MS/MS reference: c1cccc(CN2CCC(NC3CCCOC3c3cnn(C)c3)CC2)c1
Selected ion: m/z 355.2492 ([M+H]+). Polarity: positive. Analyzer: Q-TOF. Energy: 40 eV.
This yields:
strong (>30%): 91.055 [C7H7+] 174.128 [C12H16N+]
medium (5-30%): 95.061 [C5H7N2+] 146.097 [C10H12N+] 165.103 [C9H13N2O+]
weak (<5%): 137.071 [C7H9N2O+]
CCS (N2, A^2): 184.3
